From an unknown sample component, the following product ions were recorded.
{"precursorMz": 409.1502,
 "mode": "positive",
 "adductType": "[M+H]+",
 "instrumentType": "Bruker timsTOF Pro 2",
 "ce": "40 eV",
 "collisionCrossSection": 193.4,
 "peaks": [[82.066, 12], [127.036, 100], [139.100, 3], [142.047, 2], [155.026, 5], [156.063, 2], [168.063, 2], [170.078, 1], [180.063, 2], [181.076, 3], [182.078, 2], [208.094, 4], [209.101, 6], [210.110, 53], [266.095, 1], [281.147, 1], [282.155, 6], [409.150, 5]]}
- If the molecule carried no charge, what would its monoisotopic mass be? 408.1416
- Which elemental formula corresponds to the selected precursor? C21H24ClF2N2O2+
- Note: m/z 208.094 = C12H12F2N+
- Which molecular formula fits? C21H23ClF2N2O2
- Proposed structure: CC(Oc1ccccc1Cl)C(=O)NC1CCN(Cc2ccc(F)c(F)c2)CC1
- Chemical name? 2-(2-chlorophenoxy)-N-{1-[(3,4-difluorophenyl)methyl]piperidin-4-yl}propanamide
